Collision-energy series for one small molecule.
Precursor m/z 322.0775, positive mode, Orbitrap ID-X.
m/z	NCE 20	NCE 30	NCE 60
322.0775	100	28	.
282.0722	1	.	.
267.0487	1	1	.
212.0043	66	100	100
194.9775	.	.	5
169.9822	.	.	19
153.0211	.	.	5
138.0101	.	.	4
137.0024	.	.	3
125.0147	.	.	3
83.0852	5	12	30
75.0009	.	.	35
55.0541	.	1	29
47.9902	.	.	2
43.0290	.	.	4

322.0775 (C15H17ClN3OS+) rules the low-energy spectrum, and 212.0043 (C8H7ClN3S+) rules the high-energy one.
Precursor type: [M+H]+. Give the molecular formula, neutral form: C15H16ClN3OS. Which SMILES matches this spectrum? O=C(Nc1nnc(-c2ccccc2Cl)s1)C1CCCCC1.
